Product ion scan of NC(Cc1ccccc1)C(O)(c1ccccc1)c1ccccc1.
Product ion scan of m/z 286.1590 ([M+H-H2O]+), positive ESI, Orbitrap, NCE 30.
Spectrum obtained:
Large (over 30%): [195.1040]
Medium (5 to 30%): [286.1592,91.0538,167.0853]
Small (up to 5%): [106.0648,191.0853,194.0963,269.1323]
